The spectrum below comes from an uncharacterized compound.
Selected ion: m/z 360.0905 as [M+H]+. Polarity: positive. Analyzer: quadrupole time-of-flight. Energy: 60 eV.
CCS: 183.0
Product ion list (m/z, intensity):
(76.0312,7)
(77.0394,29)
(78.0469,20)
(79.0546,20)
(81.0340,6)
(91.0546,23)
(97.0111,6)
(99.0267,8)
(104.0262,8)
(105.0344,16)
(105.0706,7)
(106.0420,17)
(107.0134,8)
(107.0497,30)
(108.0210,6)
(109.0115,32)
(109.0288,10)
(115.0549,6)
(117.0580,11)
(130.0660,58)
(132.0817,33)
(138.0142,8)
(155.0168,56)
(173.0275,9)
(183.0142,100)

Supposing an [M+H]+ ion, M works out to 360.0905 - 1.0073 = 359.0832 Da.
There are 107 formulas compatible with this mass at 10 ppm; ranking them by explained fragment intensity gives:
C11H17N7O3S2 -0.6 ppm, 100%
C18H17NO5S +1.3 ppm, 100%
C13H12F3N5O4 -2.5 ppm, 100%
Fragment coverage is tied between C18H17NO5S and C11H17N7O3S2; the assignment is C18H17NO5S (+1.3 ppm, RDBE 11).
Fragment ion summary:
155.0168 C7H7O2S+, loss of C11H11NO3
132.0817 C9H10N+, loss of C9H8O5S
130.0660 C9H8N+, loss of C9H10O5S
109.0115 C6H5S+, loss of C12H13NO5
107.0497 C7H7O+, loss of C11H11NO4S
Note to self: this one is c1ccc(S(C)(=O)=O)cc1C(=O)N1Cc2ccccc2CC1C(=O)O, C18H17NO5S.
Stereo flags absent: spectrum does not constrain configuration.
